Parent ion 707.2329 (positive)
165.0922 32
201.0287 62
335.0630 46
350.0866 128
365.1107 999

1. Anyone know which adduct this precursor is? [2M+Na]+
2. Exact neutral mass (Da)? 342.1216
3. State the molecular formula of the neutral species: C18H18N2O5
4. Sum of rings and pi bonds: 11
5. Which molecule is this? N-[1-(2,5-dimethoxyphenyl)ethyl]-5-(furan-2-yl)-1,3-oxazole-4-carboxamide
6. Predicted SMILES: COc1ccc(OC)c(C(C)NC(=O)c2ncoc2-c2ccco2)c1
7. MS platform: Bruker timsTOF Pro 2
8. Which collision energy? 60 eV
9. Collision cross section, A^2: 257.2
